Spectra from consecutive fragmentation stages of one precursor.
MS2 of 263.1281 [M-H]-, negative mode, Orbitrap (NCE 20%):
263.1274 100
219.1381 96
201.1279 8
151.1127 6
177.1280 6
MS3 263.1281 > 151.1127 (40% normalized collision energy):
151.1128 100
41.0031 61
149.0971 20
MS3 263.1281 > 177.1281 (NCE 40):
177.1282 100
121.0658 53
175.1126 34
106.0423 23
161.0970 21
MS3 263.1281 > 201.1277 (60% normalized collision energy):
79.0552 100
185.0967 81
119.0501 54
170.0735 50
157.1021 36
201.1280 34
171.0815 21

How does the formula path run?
C15H19O4- -(C3H2O3)-> C12H17O-
C15H19O4- -(CH2O3)-> C14H17O-
What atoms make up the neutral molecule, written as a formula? C15H20O4. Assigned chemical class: Terpene lactones. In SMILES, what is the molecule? CC1=C2CC3OC3(C)CCC3OC3(C)CC2OC1=O. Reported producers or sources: Vepris unifoliolata, Smyrnium olusatrum.
